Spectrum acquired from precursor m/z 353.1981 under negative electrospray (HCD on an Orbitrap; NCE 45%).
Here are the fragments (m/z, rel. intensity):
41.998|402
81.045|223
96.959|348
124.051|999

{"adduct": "[M-H]-", "formula": "C20H26N4O2", "fragments": "41.998 CNO-", "diagnostic_ions": "41.998 = cyanate", "smiles": "Cc1cc(C(=O)N2CCC(O)(c3ccccc3)C(N3CCCC3)C2)n[nH]1", "name": "1-(3-METHYL-1H-PYRAZOLE-5-CARBONYL)-4-PHENYL-3-(PYRROLIDIN-1-YL)PIPERIDIN-4-OL"}
